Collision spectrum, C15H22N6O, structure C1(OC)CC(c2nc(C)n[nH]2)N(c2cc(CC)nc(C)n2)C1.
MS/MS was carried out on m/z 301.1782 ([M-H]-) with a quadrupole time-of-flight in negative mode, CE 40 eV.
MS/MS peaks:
Intense, over 30%: m/z 136.0885
Moderate, 5 to 30%: m/z 108.0567; 121.0644
Faint, up to 5%: m/z 95.0495; 120.0557; 132.0547; 134.0729; 152.0838
CCS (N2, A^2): 179.9
